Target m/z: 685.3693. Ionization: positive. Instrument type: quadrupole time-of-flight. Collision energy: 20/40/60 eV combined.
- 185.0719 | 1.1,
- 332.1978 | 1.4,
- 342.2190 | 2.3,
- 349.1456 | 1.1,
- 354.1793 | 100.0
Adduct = [2M+Na]+
Neutral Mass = 331.1896
Formula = C18H25N3O3
Precursor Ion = C36H50N6NaO6+
Rdbe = 8
Smiles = CN(C)C(=O)c1cccc(CCN2C(=O)NC(C(C)(C)C)C2=O)c1
